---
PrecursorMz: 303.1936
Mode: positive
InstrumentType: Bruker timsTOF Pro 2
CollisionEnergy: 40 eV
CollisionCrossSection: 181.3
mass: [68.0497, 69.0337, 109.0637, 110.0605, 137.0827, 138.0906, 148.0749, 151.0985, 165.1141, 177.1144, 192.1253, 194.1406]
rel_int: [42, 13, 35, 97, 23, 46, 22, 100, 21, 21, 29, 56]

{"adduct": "[M+H]+", "formula": "C15H22N6O", "smiles": "Cc1cc(N2CCN(Cc3c(C)noc3C)CC2)nc(N)n1"}
